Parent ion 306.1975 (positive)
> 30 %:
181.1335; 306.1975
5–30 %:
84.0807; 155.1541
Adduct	[M+H]+
Candidate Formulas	C17H24FN3O (-0.4 ppm), C7H22F3N9O (+0.9 ppm), C10H21F2N9 (+4.7 ppm); 7 CHNOPSFCl formulas within 5 ppm
Formula	C17H24FN3O
Fragments	181.1335 C10H17N2O+; 155.1541 C9H19N2+; 84.0807 C5H10N+
Smiles	C1CCCN1CC1CCN(C(=O)Nc2cccc(F)c2C)C1
Instrument	Orbitrap ID-X
Collision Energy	NCE 20
